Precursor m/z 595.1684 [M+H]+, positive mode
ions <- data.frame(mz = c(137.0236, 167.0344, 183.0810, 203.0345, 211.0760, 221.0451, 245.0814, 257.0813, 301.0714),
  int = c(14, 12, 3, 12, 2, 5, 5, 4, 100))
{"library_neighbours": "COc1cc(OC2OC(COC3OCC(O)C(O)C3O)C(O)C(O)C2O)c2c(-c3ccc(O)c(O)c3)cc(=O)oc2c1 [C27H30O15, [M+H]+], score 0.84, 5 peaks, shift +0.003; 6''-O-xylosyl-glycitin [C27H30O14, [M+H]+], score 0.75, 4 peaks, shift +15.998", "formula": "C27H30O15", "fragments": "301.0714 C16H13O6+; 221.0451 C11H9O5+; 203.0345 C11H7O4+; 167.0344 C8H7O4+; 137.0236 C7H5O3+", "class": "Phenylpropanoids and polyketides > Coumarins and derivatives > Coumarin glycosides", "np_class": "Shikimates and Phenylpropanoids > Coumarins", "smiles": "COc1cc(OC2OC(COC3OCC(O)(CO)C3O)C(O)C(O)C2O)c2c(-c3ccc(O)c(O)c3)cc(=O)oc2c1", "main_genus": "Hintonia", "instrument": "Orbitrap ID-X", "collision_energy": "60% (normalized)"}
